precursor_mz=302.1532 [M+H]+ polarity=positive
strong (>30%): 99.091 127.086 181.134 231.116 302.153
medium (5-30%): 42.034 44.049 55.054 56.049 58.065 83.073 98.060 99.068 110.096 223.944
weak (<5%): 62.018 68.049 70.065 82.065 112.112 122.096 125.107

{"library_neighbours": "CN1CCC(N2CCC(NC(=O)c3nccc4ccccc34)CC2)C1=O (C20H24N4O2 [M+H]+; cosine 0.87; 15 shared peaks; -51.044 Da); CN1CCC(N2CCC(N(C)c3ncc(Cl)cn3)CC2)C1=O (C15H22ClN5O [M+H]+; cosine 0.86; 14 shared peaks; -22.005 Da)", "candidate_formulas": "C13H23N3O3S (-0.3 ppm), C16H19F4N (+1.9 ppm), C8H24ClN7OS (+2.5 ppm); 15 CHNOPSFCl formulas within 5 ppm", "formula": "C13H23N3O3S", "fragments": "231.116 C10H19N2O2S+; 181.134 C10H17N2O+; 127.086 C6H11N2O+; 99.091 C5H11N2+; 58.065 C3H8N+", "rdbe": "4", "smiles": "N(C1CCN(C2CCN(C)C2=O)CC1)S(=O)(=O)C1CC1", "instrument": "Orbitrap ID-X, MSn scans merged into one pseudo-MS2", "collision_energy": "NCE 20/30/40/60 merged"}
